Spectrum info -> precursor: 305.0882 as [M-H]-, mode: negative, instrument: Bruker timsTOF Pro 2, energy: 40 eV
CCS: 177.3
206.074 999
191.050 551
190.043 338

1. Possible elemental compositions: C14H15FN4OS (+1.4 ppm), C13H22O4S2 (-1.6 ppm), C11H13F3N4O3 (+4.9 ppm), C13H19FO5S (+5.7 ppm), C16H16ClFN2O (+6.4 ppm); 52 CHNOPSFCl formulas within 10 ppm
2. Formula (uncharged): C14H15FN4OS
3. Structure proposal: CN(C)c1ccc(C(=O)Nc2nnc(C3CC3)s2)cc1F
